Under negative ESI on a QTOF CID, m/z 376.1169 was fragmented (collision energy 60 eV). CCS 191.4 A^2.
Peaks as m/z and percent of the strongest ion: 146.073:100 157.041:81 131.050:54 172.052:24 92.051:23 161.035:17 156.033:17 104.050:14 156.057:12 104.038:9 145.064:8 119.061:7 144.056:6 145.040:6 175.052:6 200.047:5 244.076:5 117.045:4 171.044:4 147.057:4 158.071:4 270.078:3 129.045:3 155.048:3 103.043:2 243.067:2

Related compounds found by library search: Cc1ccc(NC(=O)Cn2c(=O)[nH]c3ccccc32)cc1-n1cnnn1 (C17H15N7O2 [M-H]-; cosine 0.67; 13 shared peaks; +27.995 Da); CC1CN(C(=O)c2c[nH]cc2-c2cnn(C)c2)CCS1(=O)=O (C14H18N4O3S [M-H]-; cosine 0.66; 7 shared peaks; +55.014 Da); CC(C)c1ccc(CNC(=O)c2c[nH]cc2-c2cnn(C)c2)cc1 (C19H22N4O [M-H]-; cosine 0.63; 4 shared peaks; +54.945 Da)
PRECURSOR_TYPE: [M-H]-
Anyone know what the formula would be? C18H15N7O3
Fragment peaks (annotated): 172.052 C9H6N3O-, 161.035 C8H5N2O2-, 157.041 C9H5N2O-, 156.033 C7H2N5-, 131.050 C9H7O-
Molecular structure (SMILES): c1ccc2[nH]c(=O)n(CC(=O)Nc3ccc(C)c(-n4cnnn4)c3)c(=O)c2c1
